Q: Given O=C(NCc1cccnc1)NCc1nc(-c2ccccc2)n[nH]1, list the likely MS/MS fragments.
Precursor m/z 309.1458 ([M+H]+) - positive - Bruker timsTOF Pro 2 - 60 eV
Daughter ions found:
mz,intensity,formula
77.0393,72,C6H5+
92.0503,81,C6H6N+
93.0578,82,C6H7N+
103.0554,39,
104.0500,999,
135.0563,71,C7H7N2O+
146.0723,53,C8H8N3+
158.0725,108,C9H8N3+
